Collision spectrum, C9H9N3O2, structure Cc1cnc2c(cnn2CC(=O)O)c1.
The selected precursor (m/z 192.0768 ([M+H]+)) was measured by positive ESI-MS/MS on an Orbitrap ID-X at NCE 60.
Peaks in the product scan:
BEGIN PEAKS
65.038 100
90.034 25
91.054 30
92.049 89
110.060 59
117.057 22
119.060 81
146.071 93
END PEAKS
